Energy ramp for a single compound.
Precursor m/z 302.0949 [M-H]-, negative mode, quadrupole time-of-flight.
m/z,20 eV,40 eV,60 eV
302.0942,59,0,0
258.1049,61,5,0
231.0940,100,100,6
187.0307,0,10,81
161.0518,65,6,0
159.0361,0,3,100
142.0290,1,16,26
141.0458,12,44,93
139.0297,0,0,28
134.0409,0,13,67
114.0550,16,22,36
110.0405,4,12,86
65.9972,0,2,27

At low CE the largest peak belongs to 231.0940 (C13H12FN2O-); by high CE, 159.0361 (C9H4FN2-) is largest.
Q: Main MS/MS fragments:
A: 258.1049 C14H13FN3O-; 231.0940 C13H12FN2O-; 161.0518 C9H6FN2-; 159.0361 C9H4FN2-; 141.0458 C9H5N2-; 139.0297 C9H3N2-; 114.0550 C5H8NO2-; 65.9972 C3NO-
Q: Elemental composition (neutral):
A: C15H14FN3O3
Q: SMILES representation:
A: O=C(O)C1CCCN1C(=O)c1cnn(-c2ccccc2F)c1
